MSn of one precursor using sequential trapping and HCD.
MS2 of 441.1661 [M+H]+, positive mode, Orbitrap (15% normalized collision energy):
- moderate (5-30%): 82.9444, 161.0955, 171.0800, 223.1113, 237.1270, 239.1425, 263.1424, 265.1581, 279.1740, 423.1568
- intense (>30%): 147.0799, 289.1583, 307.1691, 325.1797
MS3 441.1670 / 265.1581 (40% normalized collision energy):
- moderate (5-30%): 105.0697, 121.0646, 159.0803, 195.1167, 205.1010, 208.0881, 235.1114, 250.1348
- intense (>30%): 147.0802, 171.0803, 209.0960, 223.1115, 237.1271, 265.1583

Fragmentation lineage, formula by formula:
C21H30O8P+, minus C2H9O7P gives C19H21O+
What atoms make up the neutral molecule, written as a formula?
C21H29O8P
Connectivity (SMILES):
CC12C=CC(=O)C=C1CCC1C2C(O)CC2(C)C1CCC2(O)C(=O)COP(=O)(O)O
Chemical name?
Prednisolone phosphate
